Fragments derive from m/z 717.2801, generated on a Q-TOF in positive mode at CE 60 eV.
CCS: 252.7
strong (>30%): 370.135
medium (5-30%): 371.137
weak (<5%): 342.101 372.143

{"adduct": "[2M+Na]+", "neutral_mass": "347.1445", "formula": "C18H19F2N3O2"}
